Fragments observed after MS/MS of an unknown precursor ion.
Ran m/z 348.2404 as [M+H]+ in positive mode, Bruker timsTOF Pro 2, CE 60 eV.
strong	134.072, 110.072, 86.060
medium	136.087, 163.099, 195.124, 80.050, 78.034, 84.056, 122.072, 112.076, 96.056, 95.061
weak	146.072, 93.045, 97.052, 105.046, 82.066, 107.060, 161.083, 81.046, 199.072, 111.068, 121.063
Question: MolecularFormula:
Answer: C18H29N5O2
Question: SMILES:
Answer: COC1CC(c2nc(C)n[nH]2)N(CC(=O)N(C2CCCC2)C2CC2)C1
